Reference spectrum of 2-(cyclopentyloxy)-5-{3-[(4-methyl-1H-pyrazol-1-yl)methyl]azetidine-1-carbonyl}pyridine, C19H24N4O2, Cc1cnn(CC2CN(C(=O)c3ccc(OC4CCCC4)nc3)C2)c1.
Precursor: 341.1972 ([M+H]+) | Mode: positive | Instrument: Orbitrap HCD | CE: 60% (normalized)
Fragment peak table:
strong (>30%): 122.0236 153.1023
medium (5-30%): 70.0651 83.0603 95.0603 123.0917 135.0917 151.0502 178.0977 191.0816
weak (<5%): 94.0287 152.1182 273.1350
